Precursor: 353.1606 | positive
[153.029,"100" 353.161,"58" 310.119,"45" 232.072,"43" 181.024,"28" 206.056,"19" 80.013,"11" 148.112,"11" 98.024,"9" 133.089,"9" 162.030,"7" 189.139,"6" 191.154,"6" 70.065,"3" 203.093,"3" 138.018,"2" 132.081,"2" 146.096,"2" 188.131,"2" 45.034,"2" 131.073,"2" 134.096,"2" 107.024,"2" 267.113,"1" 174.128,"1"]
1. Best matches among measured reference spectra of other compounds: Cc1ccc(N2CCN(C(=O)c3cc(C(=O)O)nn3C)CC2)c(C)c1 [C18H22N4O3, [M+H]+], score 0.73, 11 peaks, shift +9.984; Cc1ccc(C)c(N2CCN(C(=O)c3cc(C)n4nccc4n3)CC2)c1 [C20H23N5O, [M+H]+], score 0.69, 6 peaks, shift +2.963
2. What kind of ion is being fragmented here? [M+H]+
3. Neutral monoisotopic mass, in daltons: 352.1535
4. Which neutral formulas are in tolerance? C19H20N4O3 (-0.6 ppm), C16H24ClF3N2O (+1.1 ppm), C13H21N8O2P (+2.3 ppm), C12H26ClN6O2P (-2.9 ppm), C16H26F2O4S (+3.8 ppm); 28 CHNOPSFCl formulas within 5 ppm
5. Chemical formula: C19H20N4O3
6. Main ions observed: 310.119 C17H16N3O3+; 232.072 C11H10N3O3+; 206.056 C9H8N3O3+; 148.112 C10H14N+; 133.089 C9H11N+
7. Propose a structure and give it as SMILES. Cc1cccc(N2CCN(C(=O)c3ccc4oc(=O)[nH]c4n3)CC2)c1C
8. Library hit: 5-[4-(2,3-dimethylphenyl)piperazine-1-carbonyl]-2H,3H-[1,3]oxazolo[4,5-b]pyridin-2-one
9. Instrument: Orbitrap ID-X, MSn scans merged into one pseudo-MS2
10. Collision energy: stepped or merged NCE 20/30/40/45/60
